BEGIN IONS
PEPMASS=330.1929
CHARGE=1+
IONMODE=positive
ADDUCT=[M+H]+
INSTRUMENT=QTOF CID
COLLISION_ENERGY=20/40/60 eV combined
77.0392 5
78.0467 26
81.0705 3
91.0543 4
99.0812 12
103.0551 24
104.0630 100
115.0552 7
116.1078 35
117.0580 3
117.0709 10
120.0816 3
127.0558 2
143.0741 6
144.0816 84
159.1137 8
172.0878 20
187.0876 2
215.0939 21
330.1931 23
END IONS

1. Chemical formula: C17H23N5O2
2. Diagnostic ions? 91.0543 = benzyl/tropylium; 77.0392 = phenyl
3. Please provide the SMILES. O=C(NC(C)c1ccc(-n2ccnn2)cc1)NC(C)C1CCOC1
